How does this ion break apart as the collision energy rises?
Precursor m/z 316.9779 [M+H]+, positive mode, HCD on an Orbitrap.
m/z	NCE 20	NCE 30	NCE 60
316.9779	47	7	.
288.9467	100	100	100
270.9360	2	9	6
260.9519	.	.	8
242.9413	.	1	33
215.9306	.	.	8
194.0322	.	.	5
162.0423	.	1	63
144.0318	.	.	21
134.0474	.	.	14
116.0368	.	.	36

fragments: 288.9467 C8H6IN2O2+; 242.9413 C7H4IN2+; 162.0423 C8H6N2O2+; 144.0318 C8H4N2O+; 134.0474 C7H6N2O+; 116.0368 C7H4N2+
formula: C10H9IN2O2
smiles: CCOC(=O)c1cn2cc(I)ccc2n1
